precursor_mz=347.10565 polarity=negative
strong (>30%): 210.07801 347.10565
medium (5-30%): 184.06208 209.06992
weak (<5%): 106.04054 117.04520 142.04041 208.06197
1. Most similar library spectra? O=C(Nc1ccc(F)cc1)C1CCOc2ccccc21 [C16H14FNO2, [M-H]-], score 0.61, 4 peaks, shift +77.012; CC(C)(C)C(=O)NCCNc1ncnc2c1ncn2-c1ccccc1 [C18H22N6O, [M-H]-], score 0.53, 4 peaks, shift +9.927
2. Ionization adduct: [M-H]-
3. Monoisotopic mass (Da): 348.1135
4. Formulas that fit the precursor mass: C17H23ClF2OS (+0.9 ppm), C8H19F3N8S2 (+0.9 ppm), C23H15F3 (+1.0 ppm), C18H13FN6O (-1.6 ppm), C13H16N8O2S (+3.5 ppm); 46 CHNOPSFCl formulas within 5 ppm
5. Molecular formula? C18H13FN6O
6. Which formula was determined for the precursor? C18H12FN6O-
7. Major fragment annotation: 210.07801 C11H8N5-, 209.06992 C11H7N5-, 208.06197 C11H6N5-
8. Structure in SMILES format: Cc1c(C(=O)Nc2ccc(F)cc2)cnc2nc(-c3cccnc3)nn12
9. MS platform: Orbitrap ID-X
10. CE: merged NCE 20/30/60
